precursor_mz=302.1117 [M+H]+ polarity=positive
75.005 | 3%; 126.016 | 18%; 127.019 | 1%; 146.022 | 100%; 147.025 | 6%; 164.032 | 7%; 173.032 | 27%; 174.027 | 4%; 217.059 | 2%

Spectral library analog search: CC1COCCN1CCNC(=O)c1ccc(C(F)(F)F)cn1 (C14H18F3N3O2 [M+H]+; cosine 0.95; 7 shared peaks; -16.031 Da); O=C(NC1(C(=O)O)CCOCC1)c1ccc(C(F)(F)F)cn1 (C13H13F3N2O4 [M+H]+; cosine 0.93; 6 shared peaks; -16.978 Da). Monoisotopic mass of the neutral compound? 301.1038. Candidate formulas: C13H14F3N3O2 (+2.0 ppm), C9H16N7O3P (-2.7 ppm), C16H13F2N3O (+5.8 ppm); 37 CHNOPSFCl formulas within 10 ppm. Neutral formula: C13H14F3N3O2. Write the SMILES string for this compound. CC(=O)N1CCN(C(=O)c2ccc(C(F)(F)F)cn2)CC1. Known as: 1-{4-[5-(trifluoromethyl)pyridine-2-carbonyl]piperazin-1-yl}ethan-1-one. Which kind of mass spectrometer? Bruker timsTOF Pro 2. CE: 60 eV. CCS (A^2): 160.1.
